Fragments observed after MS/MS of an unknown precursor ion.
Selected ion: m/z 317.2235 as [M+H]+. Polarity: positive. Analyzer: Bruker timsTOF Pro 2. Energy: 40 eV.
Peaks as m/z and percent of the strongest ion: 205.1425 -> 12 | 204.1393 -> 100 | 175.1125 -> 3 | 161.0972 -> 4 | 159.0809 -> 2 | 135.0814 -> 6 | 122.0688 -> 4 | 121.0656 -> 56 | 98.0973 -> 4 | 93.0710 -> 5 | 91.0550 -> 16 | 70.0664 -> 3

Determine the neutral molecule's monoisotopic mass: 316.2151. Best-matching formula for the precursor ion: C19H29N2O2+. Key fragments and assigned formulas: 204.1393 C13H18NO+; 135.0814 C9H11O+; 121.0656 C8H9O+; 93.0710 C7H9+; 91.0550 C7H7+. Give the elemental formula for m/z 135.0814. C9H11O+. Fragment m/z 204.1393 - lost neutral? C6H11NO. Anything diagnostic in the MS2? 91.0550 = benzyl/tropylium; 70.0664 = pyrrolinium (proline/pyrrolidine immonium). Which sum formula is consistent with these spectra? C19H28N2O2. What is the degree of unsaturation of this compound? 7. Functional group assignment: amide; methoxy; tertiary amine; benzene ring; pyrrolidine. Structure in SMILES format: COc1ccccc1CC1CCCN1CC(=O)NC1CCCC1.
